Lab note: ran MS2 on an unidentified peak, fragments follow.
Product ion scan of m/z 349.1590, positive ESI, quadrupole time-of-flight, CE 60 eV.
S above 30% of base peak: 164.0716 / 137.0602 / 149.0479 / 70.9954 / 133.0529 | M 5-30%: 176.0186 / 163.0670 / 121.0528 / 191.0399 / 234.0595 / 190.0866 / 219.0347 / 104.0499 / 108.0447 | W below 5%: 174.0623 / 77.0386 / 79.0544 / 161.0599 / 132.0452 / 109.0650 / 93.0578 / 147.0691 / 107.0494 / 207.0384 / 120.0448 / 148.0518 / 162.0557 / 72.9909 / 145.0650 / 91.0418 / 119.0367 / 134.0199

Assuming [M+H]+, subtracting the adduct gives 349.1590 - 1.0073 = 348.1517 Da for the neutral.
Formula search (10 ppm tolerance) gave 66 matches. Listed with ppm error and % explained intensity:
C15H25FN2O4S -0.5 ppm, 87%
C11H24N8OS2 +0.8 ppm, 90%
C18H24N2O3S +2.8 ppm, 97%
C13H25ClN6OS +5.2 ppm, 87%
C12H25N6O2PS +5.7 ppm, 91%
Formula C18H24N2O3S matches the most product ion signal (+2.8 ppm, 8 rings plus double bonds).
Here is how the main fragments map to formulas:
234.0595 C12H12NO2S+, loss of C6H13NO
219.0347 C11H9NO2S+, loss of C7H16NO
191.0399 C10H9NOS+, loss of C8H16NO2
176.0186 C9H6NOS+, loss of C9H19NO2
137.0602 C8H9O2+, loss of C10H16N2OS
109.0650 C7H9O+, loss of C11H16N2O2S
93.0578 C6H7N+, loss of C12H18NO3S
79.0544 C6H7+, loss of C12H18N2O3S
77.0386 C6H5+, loss of C12H20N2O3S; phenyl
Putative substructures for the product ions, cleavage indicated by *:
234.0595 *Cc1csc(-c2ccc(OC)cc2OC)n1
219.0347 *c1csc(-c2ccc(OC)cc2OC)n1
137.0602 *c1ccc(OC)cc1OC
In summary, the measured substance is N1(Cc2csc(-c3ccc(OC)cc3OC)n2)CC(C)OCC1C, of composition C18H24N2O3S.
